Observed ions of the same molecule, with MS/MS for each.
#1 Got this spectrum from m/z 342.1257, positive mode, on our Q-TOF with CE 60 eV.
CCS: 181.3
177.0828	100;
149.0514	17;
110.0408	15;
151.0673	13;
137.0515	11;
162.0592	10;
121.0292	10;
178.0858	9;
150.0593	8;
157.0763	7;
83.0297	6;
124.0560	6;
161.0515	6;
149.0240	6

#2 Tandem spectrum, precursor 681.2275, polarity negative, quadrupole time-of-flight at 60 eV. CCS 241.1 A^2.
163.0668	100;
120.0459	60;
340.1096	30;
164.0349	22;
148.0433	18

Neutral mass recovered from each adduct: 341.1184 from 342.1257 as [M+H]+, 341.1174 from 681.2275 as [2M-H]-.
- Formula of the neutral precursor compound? C18H16FN3O3
- Interpreted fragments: from the [M+H]+ precursor, 177.0828 C10H10FN2+; 162.0592 C9H7FN2+; 151.0673 C8H8FN2+; 149.0514 C8H6FN2+; 137.0515 C7H6FN2+
- 2D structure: O=C(O)c1cccc(C(=O)NCCc2nc3c(F)cccc3n2C)c1
